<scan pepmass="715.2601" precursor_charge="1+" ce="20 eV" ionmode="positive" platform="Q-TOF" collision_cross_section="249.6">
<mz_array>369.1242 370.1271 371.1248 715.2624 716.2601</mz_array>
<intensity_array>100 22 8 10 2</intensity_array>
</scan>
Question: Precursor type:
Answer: [2M+Na]+
Question: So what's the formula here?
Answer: C18H22N2O3S
Question: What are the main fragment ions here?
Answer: 369.1242 C18H22N2NaO3S+
